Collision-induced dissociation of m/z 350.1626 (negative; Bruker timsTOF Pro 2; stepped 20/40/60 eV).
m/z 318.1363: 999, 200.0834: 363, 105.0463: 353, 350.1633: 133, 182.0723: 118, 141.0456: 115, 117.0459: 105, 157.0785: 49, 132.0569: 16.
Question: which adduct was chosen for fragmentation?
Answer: [M-H]-
Question: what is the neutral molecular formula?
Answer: C19H21N5O2
Question: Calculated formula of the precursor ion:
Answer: C19H20N5O2-
Question: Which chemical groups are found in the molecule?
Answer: amide, methoxy, benzene ring, pyrrolidine, imidazole, pyrazole
Question: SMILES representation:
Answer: COC1CC(c2ncc[nH]2)N(C(=O)c2ccc(-n3nccc3C)cc2)C1
